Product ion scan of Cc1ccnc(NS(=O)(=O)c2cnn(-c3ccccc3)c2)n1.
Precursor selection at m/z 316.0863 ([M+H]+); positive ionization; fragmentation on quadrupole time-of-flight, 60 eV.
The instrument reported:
MAJOR at m/z 115.0545 104.0497 89.0384 77.0386 [C6H5+].
MODERATE at m/z 145.0774 [C9H9N2+] 118.0651 108.0555 [C5H6N3+] 93.0450 [C5H5N2+] 91.0543 82.0528 81.0451 [C4H5N2+] 67.0292 [C3H3N2+].
Collision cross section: 174.9
